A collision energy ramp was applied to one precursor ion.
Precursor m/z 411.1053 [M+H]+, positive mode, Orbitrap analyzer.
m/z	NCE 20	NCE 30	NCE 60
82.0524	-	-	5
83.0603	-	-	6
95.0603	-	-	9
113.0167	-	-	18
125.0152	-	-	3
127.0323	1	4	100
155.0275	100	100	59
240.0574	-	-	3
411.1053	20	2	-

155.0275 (C6H7N2OS+) is most intense at low collision energy but is overtaken by 127.0323 (C5H7N2S+) at high collision energy.
fragments	155.0275 C6H7N2OS+, 127.0323 C5H7N2S+, 113.0167 C4H5N2S+
formula	C21H19ClN4OS
name	2-[5-(4-chlorophenyl)-3-phenyl-4,5-dihydro-1H-pyrazol-1-yl]-2-oxoethyl 1-methyl-1H-imidazol-2-yl sulfide
smiles	Cn1ccnc1SCC(=O)N1N=C(c2ccccc2)CC1c1ccc(Cl)cc1
